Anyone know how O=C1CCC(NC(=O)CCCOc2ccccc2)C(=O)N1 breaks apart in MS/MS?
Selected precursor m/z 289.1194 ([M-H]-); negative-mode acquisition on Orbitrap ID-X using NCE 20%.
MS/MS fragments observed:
[82.0293, 3] C4H4NO-,
[93.0340, 100] C6H5O-,
[109.0766, 4] C6H9N2-,
[127.0507, 51] C5H7N2O2-,
[195.0768, 29] C9H11N2O3-,
[289.1192, 5] C15H17N2O4-
